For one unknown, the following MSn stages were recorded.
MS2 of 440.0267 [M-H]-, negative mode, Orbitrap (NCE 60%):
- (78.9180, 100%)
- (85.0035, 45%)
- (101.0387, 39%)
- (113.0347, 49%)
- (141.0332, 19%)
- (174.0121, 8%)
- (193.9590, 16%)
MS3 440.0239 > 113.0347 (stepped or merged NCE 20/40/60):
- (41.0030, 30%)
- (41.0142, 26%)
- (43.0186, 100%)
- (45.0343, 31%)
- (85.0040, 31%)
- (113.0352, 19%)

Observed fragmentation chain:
C20H15BrN3O4- -(C16H10BrNO2)-> C4H5N2O2-
{"formula": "C20H16BrN3O4", "smiles": "C1(=O)N(c2cccc(Br)c2)C(=O)C2C(C(=O)OCC)=NNC12c1ccccc1", "name": "ethyl 5-(3-bromophenyl)-4,6-dioxo-6a-phenyl-1,3a,4,5,6,6a-hexahydropyrrolo[3,4-c]pyrazole-3-carboxylate"}
